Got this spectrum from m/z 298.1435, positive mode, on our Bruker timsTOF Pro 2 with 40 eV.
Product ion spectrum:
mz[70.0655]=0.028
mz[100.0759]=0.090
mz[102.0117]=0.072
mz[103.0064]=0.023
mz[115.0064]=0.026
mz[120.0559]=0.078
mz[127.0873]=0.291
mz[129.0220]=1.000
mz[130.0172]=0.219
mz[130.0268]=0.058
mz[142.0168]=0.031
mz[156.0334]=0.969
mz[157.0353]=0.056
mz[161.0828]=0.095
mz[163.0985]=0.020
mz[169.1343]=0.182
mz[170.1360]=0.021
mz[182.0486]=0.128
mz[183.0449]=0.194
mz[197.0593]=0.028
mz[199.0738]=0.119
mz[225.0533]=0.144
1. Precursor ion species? [M+H]+
2. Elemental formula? C13H20ClN5O
3. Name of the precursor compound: 4-(5-chloropyrimidin-4-yl)-N-methyl-N-(propan-2-yl)piperazine-1-carboxamide
4. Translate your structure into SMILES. CC(C)N(C)C(=O)N1CCN(c2ncncc2Cl)CC1
